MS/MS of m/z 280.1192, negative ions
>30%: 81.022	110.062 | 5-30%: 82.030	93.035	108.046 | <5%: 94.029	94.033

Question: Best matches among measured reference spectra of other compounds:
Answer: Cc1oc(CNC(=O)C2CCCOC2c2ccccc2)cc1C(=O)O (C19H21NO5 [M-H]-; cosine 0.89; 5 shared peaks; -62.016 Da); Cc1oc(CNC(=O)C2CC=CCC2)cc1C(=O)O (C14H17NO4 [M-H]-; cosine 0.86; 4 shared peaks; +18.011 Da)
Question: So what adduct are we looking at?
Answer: [M-H]-
Question: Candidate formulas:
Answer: C10H15F4N5 (+0.4 ppm), C14H19NO5 (+0.5 ppm), C15H23NS2 (-2.5 ppm), C9H20ClN5O3 (+3.6 ppm), C8H20N5O4P (+4.2 ppm); 15 CHNOPSFCl formulas within 10 ppm
Question: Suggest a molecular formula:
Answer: C14H19NO5
Question: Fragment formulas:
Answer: 110.062 C6H8NO-; 108.046 C6H6NO-; 81.022 C4H3NO-
Question: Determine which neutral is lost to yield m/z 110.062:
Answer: C8H10O4
Question: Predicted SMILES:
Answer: C(CC(=O)NCc1cc(C(=O)O)c(C)o1)C1CCCO1
Question: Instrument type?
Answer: Bruker timsTOF Pro 2
Question: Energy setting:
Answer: 60 eV
Question: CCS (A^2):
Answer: 168.7
